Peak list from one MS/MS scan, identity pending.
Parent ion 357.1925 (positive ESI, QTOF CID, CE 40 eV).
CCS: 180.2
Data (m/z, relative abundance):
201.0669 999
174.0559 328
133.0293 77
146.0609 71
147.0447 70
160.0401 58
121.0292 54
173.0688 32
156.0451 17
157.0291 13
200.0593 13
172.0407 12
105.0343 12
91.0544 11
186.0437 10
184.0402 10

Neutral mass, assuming [M+H]+: 357.1925 - 1.0073 = 356.1852 Da.
The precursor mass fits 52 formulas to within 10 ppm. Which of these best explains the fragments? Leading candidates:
C12H24N10OS -0.9 ppm, 99%
C19H24N4O3 +1.1 ppm, 100%
C16H25FN4O4 -2.1 ppm, 100%
Rather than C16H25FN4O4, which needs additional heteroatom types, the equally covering C19H24N4O3 is selected (+1.1 ppm, RDBE 10).
Proposed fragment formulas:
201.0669 C11H9N2O2+, loss of C8H16N2O
174.0559 C10H8NO2+, loss of C9H17N3O
147.0447 C9H7O2+, loss of C10H18N4O
146.0609 C9H8NO+, loss of C10H17N3O2
133.0293 C8H5O2+, loss of C11H20N4O
Assign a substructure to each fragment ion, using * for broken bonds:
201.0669 *C(=O)c1ccccc1Oc1cnn(C)c1
Verdict: 1-{2-[(1-methyl-1H-pyrazol-4-yl)oxy]benzoyl}-4-(oxolan-3-yl)piperazine, formula C19H24N4O3, SMILES Cn1cc(Oc2ccccc2C(=O)N2CCN(C3CCOC3)CC2)cn1.
